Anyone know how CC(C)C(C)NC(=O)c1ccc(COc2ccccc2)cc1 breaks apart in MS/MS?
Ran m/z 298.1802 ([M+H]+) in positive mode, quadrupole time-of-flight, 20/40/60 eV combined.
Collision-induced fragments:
(77.0392,8)(C6H5+) (89.0390,12)(C7H5+) (90.0468,58)(C7H6+) (91.0543,26)(C7H7+) (92.0620,17)(C7H8+) (106.0657,75)(C7H8N+) (118.0419,68)(C8H6O+) (134.0607,89)(C8H8NO+) (135.0682,84)(C8H9NO+) (204.1393,14)(C13H18NO+) (205.1467,21)(C13H19NO+) (228.1026,98)(C14H14NO2+) (298.1809,100)(C19H24NO2+)
CCS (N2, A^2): 182.8
